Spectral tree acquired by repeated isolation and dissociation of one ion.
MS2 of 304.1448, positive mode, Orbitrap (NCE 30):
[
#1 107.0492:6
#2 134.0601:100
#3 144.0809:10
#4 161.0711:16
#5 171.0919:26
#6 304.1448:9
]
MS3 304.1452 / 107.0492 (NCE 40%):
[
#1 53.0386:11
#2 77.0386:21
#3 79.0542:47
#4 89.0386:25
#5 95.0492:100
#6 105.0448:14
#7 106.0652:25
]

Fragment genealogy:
C19H18N3O+, minus C12H11N3 gives C7H7O+
How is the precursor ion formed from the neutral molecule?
[M+H]+
Which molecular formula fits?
C19H17N3O
Natural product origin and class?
Alkaloids / Anthranilic acid alkaloids
Elucidated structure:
CN1c2ccccc2C(=O)N2CCc3c([nH]c4ccccc34)C21
What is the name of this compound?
Evodiamine
Which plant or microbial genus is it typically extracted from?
Tetradium
